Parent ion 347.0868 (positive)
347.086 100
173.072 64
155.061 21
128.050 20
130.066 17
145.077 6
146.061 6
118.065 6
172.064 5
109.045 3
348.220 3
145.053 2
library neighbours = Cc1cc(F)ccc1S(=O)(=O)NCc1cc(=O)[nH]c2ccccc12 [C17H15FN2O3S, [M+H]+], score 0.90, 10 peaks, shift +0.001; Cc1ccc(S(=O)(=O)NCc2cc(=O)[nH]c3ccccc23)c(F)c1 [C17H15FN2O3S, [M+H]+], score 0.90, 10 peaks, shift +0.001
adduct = [M+H]+
formula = C17H15FN2O3S
diagnostic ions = 109.045 = fluorobenzyl
smiles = c1cc(F)c(S(=O)(=O)NCc2cc(=O)[nH]c3ccccc23)cc1C
instrument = Bruker timsTOF Pro 2
collision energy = stepped 20/40/60 eV
ccs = 181.9
